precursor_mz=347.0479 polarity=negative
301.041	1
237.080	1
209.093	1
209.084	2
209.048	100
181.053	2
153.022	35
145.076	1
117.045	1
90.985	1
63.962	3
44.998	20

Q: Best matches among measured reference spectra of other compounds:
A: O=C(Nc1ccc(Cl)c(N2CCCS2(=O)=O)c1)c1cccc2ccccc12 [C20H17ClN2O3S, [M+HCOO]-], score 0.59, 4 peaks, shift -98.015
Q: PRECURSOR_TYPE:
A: [M+HCOO]-
Q: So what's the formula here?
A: C12H15ClN2O3S
Q: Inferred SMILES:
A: CCC(=O)Nc1ccc(Cl)c(N2CCCS2(=O)=O)c1
Q: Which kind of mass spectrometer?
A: Orbitrap ID-X
Q: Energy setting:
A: NCE 60
